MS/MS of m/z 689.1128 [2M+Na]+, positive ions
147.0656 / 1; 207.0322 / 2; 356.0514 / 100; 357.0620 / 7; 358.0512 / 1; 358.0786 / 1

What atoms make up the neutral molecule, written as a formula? C17H10F3NO3. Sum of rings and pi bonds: 12. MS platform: Bruker timsTOF Pro 2. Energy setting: 20/40/60 eV combined. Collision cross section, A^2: 244.1.
